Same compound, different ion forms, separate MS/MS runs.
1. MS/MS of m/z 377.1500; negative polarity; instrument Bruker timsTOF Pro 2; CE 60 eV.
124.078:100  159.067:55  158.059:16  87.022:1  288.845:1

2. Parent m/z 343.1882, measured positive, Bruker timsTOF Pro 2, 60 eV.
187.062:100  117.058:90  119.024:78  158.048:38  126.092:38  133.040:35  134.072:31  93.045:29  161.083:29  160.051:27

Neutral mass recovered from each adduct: 342.1806 from 377.1500 as [M+Cl]-, 342.1809 from 343.1882 as [M+H]+.
formula	C17H22N6O2
fragments	from the [M+Cl]- precursor, 159.067 C8H7N4-; 124.078 C7H10NO-
name	N-methyl-4-({[6-(1H-pyrazol-1-yl)pyridin-3-yl]carbamoyl}amino)cyclohexane-1-carboxamide
smiles	CNC(=O)C1CCC(NC(=O)Nc2ccc(-n3cccn3)nc2)CC1
